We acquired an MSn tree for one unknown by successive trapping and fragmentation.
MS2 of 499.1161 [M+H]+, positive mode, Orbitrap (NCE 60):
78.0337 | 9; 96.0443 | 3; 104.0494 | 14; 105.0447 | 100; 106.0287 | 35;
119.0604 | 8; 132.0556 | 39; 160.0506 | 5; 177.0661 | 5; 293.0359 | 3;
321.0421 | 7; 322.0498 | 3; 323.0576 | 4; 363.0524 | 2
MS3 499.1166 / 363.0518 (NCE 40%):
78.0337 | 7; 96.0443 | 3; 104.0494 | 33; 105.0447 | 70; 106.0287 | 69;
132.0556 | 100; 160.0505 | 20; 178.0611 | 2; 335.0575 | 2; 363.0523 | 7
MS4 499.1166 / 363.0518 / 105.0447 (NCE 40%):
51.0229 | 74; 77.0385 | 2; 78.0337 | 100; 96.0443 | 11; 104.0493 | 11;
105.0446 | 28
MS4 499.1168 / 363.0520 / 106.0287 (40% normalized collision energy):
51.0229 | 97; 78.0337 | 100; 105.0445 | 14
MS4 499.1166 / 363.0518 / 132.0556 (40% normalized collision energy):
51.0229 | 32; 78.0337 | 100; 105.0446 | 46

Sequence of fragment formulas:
C23H18F3N6O2S+, minus C7H8N2O gives C16H10F3N4OS+, minus C10H5F3N2OS gives C6H5N2+
Q: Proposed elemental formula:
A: C23H17F3N6O2S
Q: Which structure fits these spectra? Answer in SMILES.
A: O=C(CSc1nnc(-c2ccncc2)n1-c1cccc(C(F)(F)F)c1)NC(=O)Nc1ccccc1
